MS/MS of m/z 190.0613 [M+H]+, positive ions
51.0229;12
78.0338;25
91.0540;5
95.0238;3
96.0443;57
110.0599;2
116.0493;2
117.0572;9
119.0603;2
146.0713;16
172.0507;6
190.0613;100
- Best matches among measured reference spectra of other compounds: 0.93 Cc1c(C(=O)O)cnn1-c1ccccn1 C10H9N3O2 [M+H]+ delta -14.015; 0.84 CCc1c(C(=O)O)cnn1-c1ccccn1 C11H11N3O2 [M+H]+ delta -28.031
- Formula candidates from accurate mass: C9H7N3O2 (+1.0 ppm), C4H10F3N3S (-3.9 ppm), C6H11ClF3N (+4.3 ppm)
- Give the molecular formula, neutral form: C9H7N3O2
- Connectivity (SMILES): O=C(O)c1cnn(-c2ccccn2)c1
- Instrument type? Orbitrap ID-X
- CE: NCE 20/45/60 merged
